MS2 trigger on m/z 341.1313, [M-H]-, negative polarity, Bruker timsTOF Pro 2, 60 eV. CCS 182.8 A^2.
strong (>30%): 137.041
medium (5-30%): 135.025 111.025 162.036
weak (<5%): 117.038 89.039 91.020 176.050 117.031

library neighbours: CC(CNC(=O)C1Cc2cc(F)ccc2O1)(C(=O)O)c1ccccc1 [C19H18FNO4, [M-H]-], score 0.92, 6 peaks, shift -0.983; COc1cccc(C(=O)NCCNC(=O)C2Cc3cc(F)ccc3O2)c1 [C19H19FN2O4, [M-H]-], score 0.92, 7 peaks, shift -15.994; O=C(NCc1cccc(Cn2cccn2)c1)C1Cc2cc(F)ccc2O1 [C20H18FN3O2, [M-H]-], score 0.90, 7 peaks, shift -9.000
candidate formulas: C12H25ClFN4O2P (-0.6 ppm), C19H19FN2O3 (+1.8 ppm), C17H16F2N6 (-5.5 ppm), C14H17F3N6O (-8.8 ppm); 65 CHNOPSFCl formulas within 10 ppm
formula: C19H19FN2O3
smiles: O=C(Cc1ccccc1)NCCNC(=O)C1Cc2cc(F)ccc2O1
